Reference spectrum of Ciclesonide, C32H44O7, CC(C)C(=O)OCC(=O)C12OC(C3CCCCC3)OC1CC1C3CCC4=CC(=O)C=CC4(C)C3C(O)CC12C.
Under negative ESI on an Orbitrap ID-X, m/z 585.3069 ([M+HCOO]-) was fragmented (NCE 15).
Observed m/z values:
tall (over 30%) at m/z 339.159	44.998.
medium (5 to 30%) at m/z 585.306	427.211	357.169.
short (up to 5%) at m/z 87.044.
